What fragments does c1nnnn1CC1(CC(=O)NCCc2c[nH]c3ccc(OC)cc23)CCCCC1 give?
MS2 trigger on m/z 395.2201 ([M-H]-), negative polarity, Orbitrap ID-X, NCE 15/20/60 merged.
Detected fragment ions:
    367.211	100
    367.096	7
    349.082	9
    214.097	5
    194.128	7
    194.011	42
    189.102	6
    174.078	5
    157.052	8
    151.006	22
    144.044	12
    135.092	9
    115.029	5
    41.998	21
    41.014	11
